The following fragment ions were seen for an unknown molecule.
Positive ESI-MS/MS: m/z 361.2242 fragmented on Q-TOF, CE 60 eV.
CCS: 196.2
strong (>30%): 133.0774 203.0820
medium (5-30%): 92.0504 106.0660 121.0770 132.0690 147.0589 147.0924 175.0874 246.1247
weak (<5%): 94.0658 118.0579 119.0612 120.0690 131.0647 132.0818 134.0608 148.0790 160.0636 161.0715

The [M+H]+ assignment implies a neutral mass of 361.2242 - 1.0073 = 360.2169 Da.
There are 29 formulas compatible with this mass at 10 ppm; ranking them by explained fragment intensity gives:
C19H28N4O3 +2.2 ppm, 94%
C15H24N10O +9.6 ppm, 94%
C13H29N8O2P +5.0 ppm, 90%
C12H25FN10O2 +6.5 ppm, 89%
The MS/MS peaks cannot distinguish C19H28N4O3 from C15H24N10O. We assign C19H28N4O3 (+2.2 ppm error, RDBE 8).
Which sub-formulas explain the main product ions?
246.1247 C13H16N3O2+, loss of C6H13NO
203.0820 C11H11N2O2+, loss of C8H18N2O
175.0874 C10H11N2O+, loss of C9H18N2O2
147.0924 C9H11N2+, loss of C10H18N2O3
133.0774 C8H9N2+, loss of C11H20N2O3
132.0690 C8H8N2+, loss of C11H21N2O3
121.0770 C7H9N2+, loss of C12H20N2O3
106.0660 C7H8N+, loss of C12H21N3O3
92.0504 C6H6N+, loss of C13H23N3O3
Putative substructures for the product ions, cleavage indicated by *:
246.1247 *CCNC(=O)c1ccc2c(c1)NC(=O)CCN2C
203.0820 *C(=O)c1ccc2c(c1)NC(=O)CCN2C
175.0874 *c1ccc2c(c1)NC(=O)CCN2C
Note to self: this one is CN1CCC(=O)Nc2cc(C(=O)NCCN3CCOC(C)(C)C3)ccc21, C19H28N4O3.
